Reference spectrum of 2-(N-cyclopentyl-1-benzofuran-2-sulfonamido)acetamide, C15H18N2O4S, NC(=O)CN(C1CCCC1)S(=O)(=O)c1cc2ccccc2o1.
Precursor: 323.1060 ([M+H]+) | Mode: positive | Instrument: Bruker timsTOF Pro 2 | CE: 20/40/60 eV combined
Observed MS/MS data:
77.041	10
89.039	27	C7H5+
91.055	15	C7H7+
105.033	24	C7H5O+
109.008	42
117.035	27	C8H5O+
118.066	10
125.006	14
133.029	100
137.005	16	C7H5OS+
146.062	96
174.055	13
180.998	83
191.076	11
191.082	77
210.023	94	C9H8NO3S+
